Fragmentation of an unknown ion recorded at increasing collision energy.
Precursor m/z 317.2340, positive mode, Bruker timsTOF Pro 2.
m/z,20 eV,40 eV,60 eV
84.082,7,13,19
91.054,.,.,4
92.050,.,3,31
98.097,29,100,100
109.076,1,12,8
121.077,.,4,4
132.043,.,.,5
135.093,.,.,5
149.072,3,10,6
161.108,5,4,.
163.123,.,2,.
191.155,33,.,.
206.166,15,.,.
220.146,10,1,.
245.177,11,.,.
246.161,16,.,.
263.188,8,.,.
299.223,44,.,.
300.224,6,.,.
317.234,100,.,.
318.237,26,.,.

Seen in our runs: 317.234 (C18H29N4O+) tops the low-energy scan, 98.097 (C6H12N+) tops the high-energy scan.
adduct	[M+H]+
formula	C18H28N4O
name	N-(azepan-4-yl)-2-[(cyclopropylmethyl)amino]-N-[(pyridin-2-yl)methyl]acetamide
smiles	c1(CN(C(=O)CNCC2CC2)C2CCCNCC2)ccccn1
